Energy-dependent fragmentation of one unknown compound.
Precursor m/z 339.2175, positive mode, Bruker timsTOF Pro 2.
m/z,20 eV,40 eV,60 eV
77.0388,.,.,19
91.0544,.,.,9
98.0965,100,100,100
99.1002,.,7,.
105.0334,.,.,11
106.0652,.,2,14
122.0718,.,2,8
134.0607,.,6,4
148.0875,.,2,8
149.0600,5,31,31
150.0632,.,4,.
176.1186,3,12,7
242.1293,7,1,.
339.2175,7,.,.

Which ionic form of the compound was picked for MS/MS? [M+H]+
Fragment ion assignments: 176.1186 C10H14N3+, 106.0652 C7H8N+, 105.0334 C7H5O+, 98.0965 C6H12N+, 77.0388 C6H5+
Formula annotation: C20H26N4O
Title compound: 4-{[(azepan-4-yl)[(pyridin-2-yl)methyl]amino]methyl}benzamide
2D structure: NC(=O)c1ccc(CN(Cc2ccccn2)C2CCCNCC2)cc1
